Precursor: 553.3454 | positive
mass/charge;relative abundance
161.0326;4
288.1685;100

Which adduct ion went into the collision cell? [2M+Na]+. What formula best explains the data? C14H23N3O2. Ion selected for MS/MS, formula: C28H46N6NaO4+. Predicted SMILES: Cc1ocnc1CNC(=O)NC1CCC(C)(C)CC1. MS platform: Bruker timsTOF Pro 2. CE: 60 eV. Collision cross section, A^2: 244.8.
